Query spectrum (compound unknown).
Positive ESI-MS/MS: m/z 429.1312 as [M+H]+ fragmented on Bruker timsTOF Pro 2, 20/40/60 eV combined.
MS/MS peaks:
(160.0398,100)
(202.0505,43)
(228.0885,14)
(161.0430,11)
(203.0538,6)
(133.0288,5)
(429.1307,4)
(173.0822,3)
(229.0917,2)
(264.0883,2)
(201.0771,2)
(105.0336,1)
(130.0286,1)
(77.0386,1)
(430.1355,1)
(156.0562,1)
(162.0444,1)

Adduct [M+H]+ -> M = 429.1312 - 1.0073 = 428.1239 Da
Mass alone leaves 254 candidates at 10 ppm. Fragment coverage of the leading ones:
C19H25FN2O4S2 -0.1 ppm, 99%
C15H21F4N4O4P +0.6 ppm, 99%
C14H18ClFN10O3 +0.8 ppm, 99%
C19H17FN6O5 -1.2 ppm, 99%
C22H16N6O4 +1.4 ppm, 99%
Parsimony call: C22H16N6O4 (+1.4 ppm, RDBE 18) beats C19H17FN6O5, which covers the fragments equally but needs more heteroatom kinds.
Assign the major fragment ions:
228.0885 C11H10N5O+, loss of C11H7NO3
202.0505 C11H8NO3+, loss of C11H9N5O
160.0398 C9H6NO2+, loss of C13H11N5O2
133.0288 C8H5O2+, loss of C14H12N6O2
Identified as O=C(CCN1C(=O)c2ccccc2C1=O)Nc1ccc(-n2ncc3c(=O)[nH]cnc32)cc1 (molecular formula C22H16N6O4).
